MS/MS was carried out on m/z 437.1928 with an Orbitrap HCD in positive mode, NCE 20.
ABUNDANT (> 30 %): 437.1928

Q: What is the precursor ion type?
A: [M+H]+
Q: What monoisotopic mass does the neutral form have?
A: 436.1859
Q: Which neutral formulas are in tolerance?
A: C22H24N6O4 (-0.9 ppm), C17H35F2O6PS (-1.1 ppm), C16H33N6O2PS2 (+2.6 ppm), C15H30F2N2O10 (-3.0 ppm), C17H33ClF3N2O3P (-3.3 ppm); 93 CHNOPSFCl formulas within 5 ppm
Q: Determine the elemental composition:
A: C22H24N6O4
